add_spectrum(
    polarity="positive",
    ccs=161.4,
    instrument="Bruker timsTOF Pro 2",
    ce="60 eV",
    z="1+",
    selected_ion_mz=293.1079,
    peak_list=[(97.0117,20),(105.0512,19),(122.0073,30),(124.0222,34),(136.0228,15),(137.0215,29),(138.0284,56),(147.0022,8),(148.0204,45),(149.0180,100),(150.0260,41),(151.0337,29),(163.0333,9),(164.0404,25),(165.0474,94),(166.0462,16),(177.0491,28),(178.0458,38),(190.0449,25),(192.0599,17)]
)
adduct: [M+H]+
formula: C13H16N4O2S
smiles: Cc1csc2c(N3CCOCC3CC(N)=O)ncnc12
